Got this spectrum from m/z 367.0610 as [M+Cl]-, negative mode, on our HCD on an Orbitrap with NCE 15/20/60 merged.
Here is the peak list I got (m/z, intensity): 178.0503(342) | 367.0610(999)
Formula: C17H17ClN2O3
Fragments: 178.0503 C9H8NO3-
Groups: amide; lactam; benzene ring; furan; aryl chloride
Smiles: C1(=O)CC(C(=O)NCc2ccco2)CN1c1ccc(C)c(Cl)c1
